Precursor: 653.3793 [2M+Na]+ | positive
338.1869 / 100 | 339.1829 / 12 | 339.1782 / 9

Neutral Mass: 315.1947
Formula: C18H25N3O2
Precursor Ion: C36H50N6NaO4+
Rdbe: 8
Instrument: Bruker timsTOF Pro 2
Collision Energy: 20 eV
Ccs: 258.7
